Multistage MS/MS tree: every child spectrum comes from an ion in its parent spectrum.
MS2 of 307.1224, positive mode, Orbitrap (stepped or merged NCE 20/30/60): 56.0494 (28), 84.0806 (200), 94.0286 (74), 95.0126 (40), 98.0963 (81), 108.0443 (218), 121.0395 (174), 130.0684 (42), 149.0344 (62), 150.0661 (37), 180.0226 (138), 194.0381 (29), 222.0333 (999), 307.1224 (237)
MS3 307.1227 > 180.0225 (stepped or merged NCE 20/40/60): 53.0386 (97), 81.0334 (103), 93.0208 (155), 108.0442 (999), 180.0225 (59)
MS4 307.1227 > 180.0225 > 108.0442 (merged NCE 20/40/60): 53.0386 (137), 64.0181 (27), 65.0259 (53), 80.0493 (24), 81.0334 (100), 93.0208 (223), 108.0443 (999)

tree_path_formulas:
C14H19N4O2S+ -(C7H13NO)-> C7H6N3OS+
1. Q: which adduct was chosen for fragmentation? [M+H]+
2. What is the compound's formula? C14H18N4O2S
3. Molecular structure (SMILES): Cn1c(SCC(=O)N2CCCCC2)nnc1-c1ccco1
4. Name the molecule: 5-(2-furyl)-4-methyl-4H-1,2,4-triazol-3-yl 2-oxo-2-(1-piperidinyl)ethyl sulfide
